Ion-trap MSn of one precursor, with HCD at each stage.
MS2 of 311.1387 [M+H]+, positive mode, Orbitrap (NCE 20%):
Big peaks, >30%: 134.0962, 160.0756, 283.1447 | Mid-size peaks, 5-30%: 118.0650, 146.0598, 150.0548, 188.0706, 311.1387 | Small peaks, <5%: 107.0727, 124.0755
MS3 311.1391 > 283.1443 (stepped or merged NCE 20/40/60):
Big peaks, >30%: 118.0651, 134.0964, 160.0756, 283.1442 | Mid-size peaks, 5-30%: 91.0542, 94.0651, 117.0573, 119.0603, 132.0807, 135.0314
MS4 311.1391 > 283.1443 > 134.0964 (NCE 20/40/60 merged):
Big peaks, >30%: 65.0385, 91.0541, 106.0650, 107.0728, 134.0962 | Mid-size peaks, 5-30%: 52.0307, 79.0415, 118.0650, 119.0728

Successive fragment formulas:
C18H19N2O3+ -(CO)-> C17H19N2O2+ -(C8H7NO2)-> C9H12N+
FORMULA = C18H18N2O3
SMILES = COc1ccccc1N1C(=O)CC(Nc2ccc(C)cc2)C1=O
